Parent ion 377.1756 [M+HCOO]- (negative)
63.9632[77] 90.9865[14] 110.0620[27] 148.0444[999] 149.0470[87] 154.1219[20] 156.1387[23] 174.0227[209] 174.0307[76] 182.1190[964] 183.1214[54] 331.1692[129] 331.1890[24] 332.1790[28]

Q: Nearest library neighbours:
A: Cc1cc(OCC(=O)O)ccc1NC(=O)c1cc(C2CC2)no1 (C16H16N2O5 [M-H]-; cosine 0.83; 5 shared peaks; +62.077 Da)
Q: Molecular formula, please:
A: C15H28N2O4S
Q: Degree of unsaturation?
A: 3
Q: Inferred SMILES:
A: CC(CO)(NC(=O)NCC1CCS(=O)(=O)C1)C1CCCCC1
Q: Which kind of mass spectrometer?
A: Bruker timsTOF Pro 2
Q: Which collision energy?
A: 40 eV
Q: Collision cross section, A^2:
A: 190.4
